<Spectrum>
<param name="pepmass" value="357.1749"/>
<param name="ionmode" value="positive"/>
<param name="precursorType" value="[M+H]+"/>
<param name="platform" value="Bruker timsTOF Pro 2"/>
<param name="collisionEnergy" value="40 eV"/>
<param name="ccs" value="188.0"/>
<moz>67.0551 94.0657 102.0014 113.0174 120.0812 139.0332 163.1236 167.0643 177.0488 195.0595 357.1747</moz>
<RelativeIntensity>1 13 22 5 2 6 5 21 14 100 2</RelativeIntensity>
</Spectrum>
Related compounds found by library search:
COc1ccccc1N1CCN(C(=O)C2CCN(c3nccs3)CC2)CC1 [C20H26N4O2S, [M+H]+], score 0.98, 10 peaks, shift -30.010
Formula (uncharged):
C19H24N4OS
Which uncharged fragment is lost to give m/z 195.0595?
C10H14N2
Compute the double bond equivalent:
10
Functional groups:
amide; aniline nitrogen; benzene ring; piperidine; piperazine; thiazole
Inferred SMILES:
O=C(C1CCN(c2nccs2)CC1)N1CCN(c2ccccc2)CC1
